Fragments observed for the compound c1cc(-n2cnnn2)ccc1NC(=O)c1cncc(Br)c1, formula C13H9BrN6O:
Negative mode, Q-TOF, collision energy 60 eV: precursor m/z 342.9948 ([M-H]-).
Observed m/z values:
78.920 100% [Br-] / 115.031 5% / 131.050 9% / 158.036 26%
Collision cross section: 170.4
